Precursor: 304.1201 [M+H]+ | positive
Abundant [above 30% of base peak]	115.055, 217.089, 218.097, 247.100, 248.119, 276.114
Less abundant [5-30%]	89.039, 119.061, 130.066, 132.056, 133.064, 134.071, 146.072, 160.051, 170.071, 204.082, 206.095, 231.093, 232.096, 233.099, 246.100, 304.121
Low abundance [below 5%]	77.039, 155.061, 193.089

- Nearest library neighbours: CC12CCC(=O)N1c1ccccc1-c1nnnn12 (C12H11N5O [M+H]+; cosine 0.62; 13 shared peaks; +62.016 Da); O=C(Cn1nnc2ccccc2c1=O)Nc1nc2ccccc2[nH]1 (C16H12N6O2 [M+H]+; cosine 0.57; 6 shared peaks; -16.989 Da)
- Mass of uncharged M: 303.1120
- Formulas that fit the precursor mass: C17H13N5O (+2.7 ppm), C17H21NS2 (+4.2 ppm), C8H19ClFN5O4 (+6.1 ppm); 35 CHNOPSFCl formulas within 10 ppm
- What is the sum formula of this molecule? C17H13N5O
- Which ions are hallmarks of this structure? 77.039 = phenyl
- Proposed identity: 6-phenyl-2,7,8,9,10-pentaazatetracyclo[10.4.0.0^{2,6}.0^{7,11}]hexadeca-1(16),8,10,12,14-pentaen-3-one
- Which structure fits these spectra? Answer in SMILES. c12nnnn1C1(c3ccccc3)CCC(=O)N1c1ccccc1-2
- Which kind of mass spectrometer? Bruker timsTOF Pro 2
- Collision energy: stepped 20/40/60 eV
